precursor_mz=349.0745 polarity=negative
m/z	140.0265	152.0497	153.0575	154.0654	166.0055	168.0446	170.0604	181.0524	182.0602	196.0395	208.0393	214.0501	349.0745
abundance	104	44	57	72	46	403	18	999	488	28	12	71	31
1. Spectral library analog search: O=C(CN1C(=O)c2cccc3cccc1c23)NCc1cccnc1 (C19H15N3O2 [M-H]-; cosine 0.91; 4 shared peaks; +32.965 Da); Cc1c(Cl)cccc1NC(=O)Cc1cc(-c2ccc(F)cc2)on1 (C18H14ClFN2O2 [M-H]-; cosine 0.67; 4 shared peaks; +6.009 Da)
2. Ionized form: [M-H]-
3. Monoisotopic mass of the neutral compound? 350.0822
4. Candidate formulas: C9H13F2N8O3P (+0.4 ppm), C20H15ClN2O2 (-1.2 ppm), C13H20ClFN4S2 (+4.5 ppm); 57 CHNOPSFCl formulas within 5 ppm
5. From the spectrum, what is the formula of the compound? C20H15ClN2O2
6. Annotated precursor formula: C20H14ClN2O2-
7. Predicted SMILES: Cc1cc(Cl)ccc1NC(=O)CN1C(=O)c2cccc3cccc1c23
8. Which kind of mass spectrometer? Orbitrap ID-X
9. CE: NCE 45
